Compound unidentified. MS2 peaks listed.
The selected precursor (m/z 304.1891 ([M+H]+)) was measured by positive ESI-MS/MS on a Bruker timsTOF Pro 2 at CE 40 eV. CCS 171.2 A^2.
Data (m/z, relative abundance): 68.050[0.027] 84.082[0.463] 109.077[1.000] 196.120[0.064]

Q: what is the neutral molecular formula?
C14H21N7O
Which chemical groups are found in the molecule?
amide, tertiary amine, piperidine, pyrazole
Molecular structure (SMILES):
Cc1n[nH]c(C)c1CN1CCCC(n2cnc(C(N)=O)n2)C1
